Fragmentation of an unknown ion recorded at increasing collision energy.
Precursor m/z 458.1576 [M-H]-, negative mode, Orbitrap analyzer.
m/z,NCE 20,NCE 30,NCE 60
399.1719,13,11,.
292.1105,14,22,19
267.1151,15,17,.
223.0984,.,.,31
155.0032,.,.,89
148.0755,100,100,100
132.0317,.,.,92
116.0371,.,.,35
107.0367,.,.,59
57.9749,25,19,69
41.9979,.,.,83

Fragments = 155.0032 C6H5NO2S-; 57.9749 CNS-; 41.9979 CNO-
Formula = C23H29N3O3S2
Smiles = CN(C1CCCCC1)S(=O)(=O)c1ccc(NC(=S)NC(=O)CCc2ccccc2)cc1
